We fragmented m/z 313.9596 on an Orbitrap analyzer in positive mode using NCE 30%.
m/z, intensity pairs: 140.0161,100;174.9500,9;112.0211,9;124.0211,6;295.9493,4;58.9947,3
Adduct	[M+H]+
Formula	C10H8BrN3O2S
Fragments	174.9500 C4H4BrN2O+, 140.0161 C6H6NOS+, 112.0211 C5H6NS+
Groups	thiazole; pyrimidine; aryl bromide
Smiles	Brc1cnc(OC2(c3nccs3)COC2)nc1
